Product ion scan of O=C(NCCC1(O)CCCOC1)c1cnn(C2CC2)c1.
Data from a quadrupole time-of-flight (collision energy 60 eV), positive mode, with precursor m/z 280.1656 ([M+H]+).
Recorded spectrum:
ProductMz:
67.0425 77.0395 80.0503 82.0660 91.0549 94.0664 95.0246 135.0560
norm. int.:
3 8 8 15 8 5 96 100
